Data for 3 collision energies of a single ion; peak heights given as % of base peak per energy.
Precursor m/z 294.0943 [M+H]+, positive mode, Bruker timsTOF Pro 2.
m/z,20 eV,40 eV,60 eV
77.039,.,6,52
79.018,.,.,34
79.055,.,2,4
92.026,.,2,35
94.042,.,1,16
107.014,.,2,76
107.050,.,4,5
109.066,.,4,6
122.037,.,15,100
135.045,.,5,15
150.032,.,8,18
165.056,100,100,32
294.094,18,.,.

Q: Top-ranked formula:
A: C15H13F2NO3
Q: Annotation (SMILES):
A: COc1ccc(OC)c(C(=O)Nc2cc(F)ccc2F)c1
Q: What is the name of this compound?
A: N-(2,5-difluorophenyl)-2,5-dimethoxybenzamide
